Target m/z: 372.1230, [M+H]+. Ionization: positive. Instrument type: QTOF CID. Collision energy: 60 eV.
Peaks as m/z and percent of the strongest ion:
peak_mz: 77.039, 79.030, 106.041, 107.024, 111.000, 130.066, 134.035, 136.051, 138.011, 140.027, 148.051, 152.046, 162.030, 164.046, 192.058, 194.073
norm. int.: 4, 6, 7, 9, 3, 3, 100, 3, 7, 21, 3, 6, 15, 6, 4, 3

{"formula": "C18H18ClN5O2", "smiles": "O=C(NCC1CCN(c2ccccc2Cl)C1)c1ccc2[nH]c(=O)[nH]c2n1"}
